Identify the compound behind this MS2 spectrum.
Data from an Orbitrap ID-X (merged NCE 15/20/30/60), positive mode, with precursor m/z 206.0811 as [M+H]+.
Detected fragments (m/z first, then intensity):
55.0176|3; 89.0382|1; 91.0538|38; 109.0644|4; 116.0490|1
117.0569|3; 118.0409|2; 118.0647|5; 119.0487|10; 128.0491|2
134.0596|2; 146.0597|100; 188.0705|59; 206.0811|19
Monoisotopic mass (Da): 205.0739. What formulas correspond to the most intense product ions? 188.0705 C11H10NO2+; 146.0597 C9H8NO+; 119.0487 C8H7O+; 118.0647 C8H8N+; 91.0538 C7H7+. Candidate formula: C11H11NO3. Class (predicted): Organoheterocyclic compounds > Isoindoles and derivatives. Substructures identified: carboxylic acid, lactam, benzene ring. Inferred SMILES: O=C(O)CCN1Cc2ccccc2C1=O.
